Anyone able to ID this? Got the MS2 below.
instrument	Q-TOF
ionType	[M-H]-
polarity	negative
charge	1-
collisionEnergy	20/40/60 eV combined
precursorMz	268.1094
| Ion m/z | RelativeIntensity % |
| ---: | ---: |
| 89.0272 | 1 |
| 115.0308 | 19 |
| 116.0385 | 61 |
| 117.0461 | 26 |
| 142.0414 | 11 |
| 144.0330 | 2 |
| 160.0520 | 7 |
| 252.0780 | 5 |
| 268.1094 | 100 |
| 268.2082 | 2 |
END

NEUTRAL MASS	269.1164
PRECURSOR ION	C15H14N3O2-
FRAGMENTS	160.0520 C8H6N3O-, 142.0414 C8H4N3-, 117.0461 C7H5N2-, 116.0385 C7H4N2-, 115.0308 C7H3N2-
FORMULA	C15H15N3O2
RDBE	10
GROUPS	amide, benzene ring, furan, imidazole
SMILES	Cc1ccc(C(C)NC(=O)c2ccc3[nH]cnc3c2)o1
